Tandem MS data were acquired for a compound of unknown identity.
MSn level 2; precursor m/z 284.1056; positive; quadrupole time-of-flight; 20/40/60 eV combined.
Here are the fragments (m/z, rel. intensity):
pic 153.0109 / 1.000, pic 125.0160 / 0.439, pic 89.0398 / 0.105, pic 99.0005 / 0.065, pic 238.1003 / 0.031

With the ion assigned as [M+H]+, the free molecule has mass 284.1056 - 1.0073 = 283.0983.
Taking C14H18ClNO3 from the 31 candidates at 10 ppm (+2.8 ppm error, RDBE 6).
Annotated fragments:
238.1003 C13H17ClNO+, loss of formic acid (or H2O + CO) (CH2O2)
153.0109 C8H6ClO+, loss of C6H13NO2
125.0160 C7H6Cl+, loss of C7H13NO3; chlorobenzyl
89.0398 C7H5+, loss of C7H14ClNO3
The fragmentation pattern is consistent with Cc1cccc(C(=O)NC(CC(C)C)C(=O)O)c1Cl, formula C14H18ClNO3.
